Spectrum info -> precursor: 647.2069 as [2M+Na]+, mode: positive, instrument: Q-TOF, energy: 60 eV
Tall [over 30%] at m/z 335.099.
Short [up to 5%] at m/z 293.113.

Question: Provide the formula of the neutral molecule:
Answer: C15H15F3N2O2
Question: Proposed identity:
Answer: N-cyclobutyl-2-methyl-N-(2,2,2-trifluoroethyl)-1,3-benzoxazole-4-carboxamide
Question: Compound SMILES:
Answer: Cc1nc2c(C(=O)N(CC(F)(F)F)C3CCC3)cccc2o1
